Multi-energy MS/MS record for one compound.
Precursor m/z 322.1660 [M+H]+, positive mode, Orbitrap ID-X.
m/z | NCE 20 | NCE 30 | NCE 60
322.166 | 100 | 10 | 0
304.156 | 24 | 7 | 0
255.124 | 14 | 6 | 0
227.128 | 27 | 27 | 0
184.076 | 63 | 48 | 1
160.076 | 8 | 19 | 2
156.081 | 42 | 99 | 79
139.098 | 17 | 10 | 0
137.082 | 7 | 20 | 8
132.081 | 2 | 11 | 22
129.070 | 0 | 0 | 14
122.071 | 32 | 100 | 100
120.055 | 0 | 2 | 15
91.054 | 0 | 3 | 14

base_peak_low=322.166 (C18H20N5O+); base_peak_high=122.071 (C6H8N3+)
Question: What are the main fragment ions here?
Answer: 304.156 C18H18N5+; 255.124 C14H15N4O+; 227.128 C13H15N4+; 184.076 C12H10NO+; 160.076 C10H10NO+; 156.081 C11H10N+; 139.098 C6H11N4+; 137.082 C6H9N4+
Question: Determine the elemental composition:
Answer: C18H19N5O
Question: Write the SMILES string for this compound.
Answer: O=C(NCCNc1ncccn1)C(c1ccccc1)n1cccc1
